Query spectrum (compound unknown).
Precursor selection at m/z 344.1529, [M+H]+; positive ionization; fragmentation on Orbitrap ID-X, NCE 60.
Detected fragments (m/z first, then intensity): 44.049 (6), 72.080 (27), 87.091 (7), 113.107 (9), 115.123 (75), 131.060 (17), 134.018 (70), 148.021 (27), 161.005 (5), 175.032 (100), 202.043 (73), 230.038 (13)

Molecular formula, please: C17H21N5OS
Identify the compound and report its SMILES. CCN1CCN(C(c2ccccc2)c2sc3ncnn3c2O)CC1
